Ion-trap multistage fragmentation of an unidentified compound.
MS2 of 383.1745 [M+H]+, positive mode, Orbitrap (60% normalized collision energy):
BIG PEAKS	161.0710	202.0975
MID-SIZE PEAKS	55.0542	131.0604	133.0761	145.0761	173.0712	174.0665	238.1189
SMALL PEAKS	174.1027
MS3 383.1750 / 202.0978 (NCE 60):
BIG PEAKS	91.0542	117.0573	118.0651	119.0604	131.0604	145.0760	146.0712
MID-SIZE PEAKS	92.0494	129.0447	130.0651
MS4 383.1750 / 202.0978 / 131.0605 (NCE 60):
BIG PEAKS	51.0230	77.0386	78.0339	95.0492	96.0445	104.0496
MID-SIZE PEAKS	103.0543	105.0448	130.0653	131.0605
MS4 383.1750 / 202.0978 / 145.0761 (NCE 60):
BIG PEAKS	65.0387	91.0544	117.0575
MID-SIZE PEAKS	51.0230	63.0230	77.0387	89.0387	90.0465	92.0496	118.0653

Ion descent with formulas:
C17H27N4O4S+, minus C6H15NO3S gives C11H12N3O+, minus C3H5NO gives C8H7N2+
C17H27N4O4S+, minus C6H15NO3S gives C11H12N3O+, minus C2H3NO gives C9H9N2+
What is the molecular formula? C17H26N4O4S. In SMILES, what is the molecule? C1CC(CNC(C)=O)Cc2c(C(=O)NS(=O)(=O)C3CCCCC3)cnn21.
